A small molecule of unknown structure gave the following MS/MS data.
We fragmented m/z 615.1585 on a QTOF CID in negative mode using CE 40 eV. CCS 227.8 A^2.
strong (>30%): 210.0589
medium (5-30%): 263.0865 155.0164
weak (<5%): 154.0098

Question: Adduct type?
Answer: [2M-H]-
Question: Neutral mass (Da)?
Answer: 308.0831
Question: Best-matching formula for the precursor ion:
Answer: C28H31N4O8S2-
Question: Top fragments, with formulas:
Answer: 210.0589 C10H12NO2S-, 155.0164 C7H7O2S-
Question: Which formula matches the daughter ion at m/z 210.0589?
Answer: C10H12NO2S-
Question: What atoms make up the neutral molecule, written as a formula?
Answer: C14H16N2O4S
Question: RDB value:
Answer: 8
Question: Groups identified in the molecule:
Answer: carboxylic acid, nitrile, sulfonamide, benzene ring
Question: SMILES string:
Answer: N(CC=C)(CCC#N)S(=O)(=O)c1cccc(CC(=O)O)c1
